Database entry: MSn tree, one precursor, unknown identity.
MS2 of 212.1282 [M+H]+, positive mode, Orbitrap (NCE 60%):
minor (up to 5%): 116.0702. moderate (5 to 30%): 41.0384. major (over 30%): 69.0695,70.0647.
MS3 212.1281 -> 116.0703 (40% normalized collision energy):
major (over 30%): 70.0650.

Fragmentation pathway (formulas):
C11H18NO3+ -(C6H8O)-> C5H10NO2+
{"formula": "C11H17NO3", "smiles": "O=C(O)C1CCCN1C(=O)C1CCCC1"}
